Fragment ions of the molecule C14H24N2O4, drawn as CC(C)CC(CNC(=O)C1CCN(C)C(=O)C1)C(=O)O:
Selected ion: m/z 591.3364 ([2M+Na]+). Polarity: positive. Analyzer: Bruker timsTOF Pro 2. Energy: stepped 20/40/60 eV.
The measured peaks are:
m/z 140.070 <28>; 158.082 <21>; 169.097 <54>; 267.170 <91>; 307.164 <1000>
